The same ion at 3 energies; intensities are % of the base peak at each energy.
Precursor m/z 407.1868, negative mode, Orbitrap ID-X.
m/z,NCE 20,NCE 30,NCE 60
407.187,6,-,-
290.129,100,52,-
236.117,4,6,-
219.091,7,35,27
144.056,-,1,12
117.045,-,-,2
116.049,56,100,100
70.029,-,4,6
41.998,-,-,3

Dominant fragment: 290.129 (C18H16N3O-) at low energy, 116.049 (C8H6N-) at high energy.
1. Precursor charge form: [M-H]-
2. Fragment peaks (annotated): 290.129 C18H16N3O-; 219.091 C15H11N2-; 144.056 C8H6N3-; 116.049 C8H6N-
3. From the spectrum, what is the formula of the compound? C26H24N4O
4. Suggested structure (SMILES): O=C(CCn1ccc2ccccc21)NC(Cc1ccccc1)c1nc2ccccc2[nH]1
